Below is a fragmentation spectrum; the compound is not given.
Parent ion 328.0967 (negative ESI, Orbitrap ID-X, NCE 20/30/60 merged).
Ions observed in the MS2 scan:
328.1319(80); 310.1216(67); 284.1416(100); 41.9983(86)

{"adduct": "[M+Cl]-", "formula": "C16H15N5O", "smiles": "CC1=C(C(=O)Nc2cnn(-c3ncccc3C#N)c2)CCC1"}
